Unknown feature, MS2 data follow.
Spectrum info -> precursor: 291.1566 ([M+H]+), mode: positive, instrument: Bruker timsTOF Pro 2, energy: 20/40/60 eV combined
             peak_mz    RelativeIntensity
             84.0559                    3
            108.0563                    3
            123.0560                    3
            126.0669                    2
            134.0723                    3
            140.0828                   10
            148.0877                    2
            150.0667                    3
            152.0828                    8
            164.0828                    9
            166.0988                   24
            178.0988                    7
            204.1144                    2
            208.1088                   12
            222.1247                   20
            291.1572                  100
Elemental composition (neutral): C13H18N6O2
Deduced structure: COc1nc(C)cc(NCC2CCC(c3ncn[nH]3)O2)n1
